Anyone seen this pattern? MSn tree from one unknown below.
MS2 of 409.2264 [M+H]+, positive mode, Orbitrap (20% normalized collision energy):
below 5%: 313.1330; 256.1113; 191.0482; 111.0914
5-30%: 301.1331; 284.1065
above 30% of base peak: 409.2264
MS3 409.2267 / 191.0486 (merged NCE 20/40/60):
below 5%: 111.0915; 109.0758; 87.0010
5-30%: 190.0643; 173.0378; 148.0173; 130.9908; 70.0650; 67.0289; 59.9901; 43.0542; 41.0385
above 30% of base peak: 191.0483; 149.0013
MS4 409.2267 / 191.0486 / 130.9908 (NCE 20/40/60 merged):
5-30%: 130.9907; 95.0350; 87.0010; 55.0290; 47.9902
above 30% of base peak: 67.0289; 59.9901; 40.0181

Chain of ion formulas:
C20H33N4O3S+, minus C14H22N2 gives C6H11N2O3S+, minus C3H8O gives C3H3N2O2S+
Q: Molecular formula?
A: C20H32N4O3S
Q: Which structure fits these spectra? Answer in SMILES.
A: CC(C)n1cnc(S(=O)(=O)N2CCC(C(=O)NCCC3=CCCCC3)CC2)c1
Q: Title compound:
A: N-[2-(CYCLOHEX-1-EN-1-YL)ETHYL]-1-{[1-(PROPAN-2-YL)-1H-IMIDAZOL-4-YL]SULFONYL}PIPERIDINE-4-CARBOXAMIDE
